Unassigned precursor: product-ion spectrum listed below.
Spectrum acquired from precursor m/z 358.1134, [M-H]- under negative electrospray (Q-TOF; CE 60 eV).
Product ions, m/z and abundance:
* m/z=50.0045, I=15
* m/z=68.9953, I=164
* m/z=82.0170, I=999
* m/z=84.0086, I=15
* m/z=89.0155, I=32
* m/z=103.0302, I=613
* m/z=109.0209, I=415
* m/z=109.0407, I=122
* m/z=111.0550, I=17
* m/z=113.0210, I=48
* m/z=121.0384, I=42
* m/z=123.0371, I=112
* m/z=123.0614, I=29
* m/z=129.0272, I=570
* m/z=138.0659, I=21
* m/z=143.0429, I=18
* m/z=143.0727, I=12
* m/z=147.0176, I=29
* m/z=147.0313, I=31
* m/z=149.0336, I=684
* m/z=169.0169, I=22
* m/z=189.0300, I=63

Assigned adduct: [M-H]-. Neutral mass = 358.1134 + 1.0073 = 359.1207 Da.
Elemental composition C14H16F3N5O3 (+0.4 ppm, RDBE 8), picked from 81 formulas within 10 ppm.
So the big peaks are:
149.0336 C5H4F3N2-, loss of C9H11N3O3
129.0272 C5H3F2N2-, loss of C9H12FN3O3
109.0407 C5H5N2O-, loss of C9H10F3N3O2
109.0209 C5H2FN2-, loss of C9H13F2N3O3
103.0302 C6H3N2-, loss of C8H12F3N3O3
68.9953 CF3-, loss of C13H15N5O3
Each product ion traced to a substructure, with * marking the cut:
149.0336 *n1cc(C)c(C(F)(F)F)n1
109.0407 *CC(*)Oc1cn[nH]c1
68.9953 *C(F)(F)F
Assigned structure Cc1cn(CC(=O)NC2COCC2Oc2cn[nH]c2)nc1C(F)(F)F; molecular formula C14H16F3N5O3.
Can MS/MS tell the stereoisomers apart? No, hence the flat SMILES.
